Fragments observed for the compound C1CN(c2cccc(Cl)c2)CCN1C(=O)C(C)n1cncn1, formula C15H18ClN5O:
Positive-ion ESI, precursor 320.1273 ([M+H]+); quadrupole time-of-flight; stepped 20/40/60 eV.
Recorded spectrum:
BIG PEAKS (> 30 %):
320.1278 [C15H19ClN5O+]	251.0946 [C13H16ClN2O+]	197.0712 [C12H9N2O+]	195.0686 [C10H12ClN2+]	166.0421 [C9H9ClN+]
MID-SIZE PEAKS (5–30 %):
223.1002 [C12H16ClN2+]	138.0110 [C7H5ClN+]	84.0808 [C5H10N+]
